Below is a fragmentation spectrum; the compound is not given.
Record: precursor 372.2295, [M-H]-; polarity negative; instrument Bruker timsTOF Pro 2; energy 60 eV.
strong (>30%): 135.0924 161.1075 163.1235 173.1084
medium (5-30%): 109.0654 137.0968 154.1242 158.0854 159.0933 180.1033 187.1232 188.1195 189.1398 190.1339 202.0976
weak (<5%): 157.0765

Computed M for [M-H]-: 372.2295 + 1.0073 = 373.2368
28 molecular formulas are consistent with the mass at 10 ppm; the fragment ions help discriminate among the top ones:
C21H31N3O3 +0.6 ppm, 100%
C14H28FN9O2 +4.8 ppm, 99%
C19H28FN7 -6.0 ppm, 100%
C16H29F2N7O -9.1 ppm, 95%
Peak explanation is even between C21H31N3O3 and C19H28FN7. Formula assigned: C21H31N3O3 (+0.6 ppm, RDBE 8).
Reading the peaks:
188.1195 C11H14N3-, loss of C10H16O3
173.1084 C11H13N2-, loss of C10H17NO3
163.1235 C10H15N2-, loss of C11H15NO3
161.1075 C10H13N2-, loss of C11H17NO3
158.0854 C10H10N2-, loss of C11H20NO3
137.0968 C9H13O-, loss of C12H17N3O2
135.0924 C8H11N2-, loss of C13H19NO3
Observed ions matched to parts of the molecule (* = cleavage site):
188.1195 *N1CCc2nc(C(C)(C)C)ncc2C1
173.1084 *CCc1nc(C(C)(C)C)ncc1C*
135.0924 *c1cnc(C(C)(C)C)nc1*
The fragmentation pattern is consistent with CC(C)(C)c1ncc2c(n1)CCN(C(=O)CC1(CC(=O)O)CCCCC1)C2, formula C21H31N3O3.
